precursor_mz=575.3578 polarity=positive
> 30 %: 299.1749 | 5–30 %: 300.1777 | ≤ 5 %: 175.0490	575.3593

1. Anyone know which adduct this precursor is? [2M+Na]+
2. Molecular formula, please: C16H24N2O2
3. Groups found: amide
4. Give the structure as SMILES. CCc1nc(C(=O)N2CC3(CCCC3)C2C(C)C)co1
5. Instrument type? Bruker timsTOF Pro 2
6. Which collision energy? stepped 20/40/60 eV
7. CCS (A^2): 249.8
